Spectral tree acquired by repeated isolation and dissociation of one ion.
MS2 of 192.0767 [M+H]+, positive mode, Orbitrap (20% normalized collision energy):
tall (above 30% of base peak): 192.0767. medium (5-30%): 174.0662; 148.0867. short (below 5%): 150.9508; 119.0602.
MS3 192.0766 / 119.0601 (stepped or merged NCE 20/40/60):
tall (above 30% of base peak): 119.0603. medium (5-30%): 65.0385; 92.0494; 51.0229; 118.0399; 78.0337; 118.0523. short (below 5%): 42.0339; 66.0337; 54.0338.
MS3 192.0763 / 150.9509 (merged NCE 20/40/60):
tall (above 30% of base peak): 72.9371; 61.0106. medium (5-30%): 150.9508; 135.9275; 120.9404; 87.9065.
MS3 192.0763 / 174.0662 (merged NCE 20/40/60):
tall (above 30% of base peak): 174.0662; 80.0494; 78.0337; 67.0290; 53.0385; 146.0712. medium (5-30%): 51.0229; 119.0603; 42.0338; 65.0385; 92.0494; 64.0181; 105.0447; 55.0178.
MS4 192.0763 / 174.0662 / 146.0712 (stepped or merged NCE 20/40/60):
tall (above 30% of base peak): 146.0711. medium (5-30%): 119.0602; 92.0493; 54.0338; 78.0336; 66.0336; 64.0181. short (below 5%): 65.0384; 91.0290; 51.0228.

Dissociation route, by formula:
C9H10N3O2+, minus H2O gives C9H8N3O+, minus CO gives C8H8N3+
Neutral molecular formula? C9H9N3O2. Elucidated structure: c1(C)cc(C)nc2cc(C(=O)O)nn12.
